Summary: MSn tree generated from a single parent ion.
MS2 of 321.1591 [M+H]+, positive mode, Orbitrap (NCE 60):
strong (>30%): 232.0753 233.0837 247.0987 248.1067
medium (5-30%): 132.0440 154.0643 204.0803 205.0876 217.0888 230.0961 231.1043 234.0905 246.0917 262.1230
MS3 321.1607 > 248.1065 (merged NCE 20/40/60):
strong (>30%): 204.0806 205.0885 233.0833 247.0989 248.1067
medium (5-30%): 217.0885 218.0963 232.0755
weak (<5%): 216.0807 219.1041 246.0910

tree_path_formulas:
C20H21N2O2+ -(C3H7NO)-> C17H14NO+
Formula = C20H20N2O2
Smiles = COc1cccc(-c2[nH]c3ccccc3c2C2CCC(=O)N2C)c1
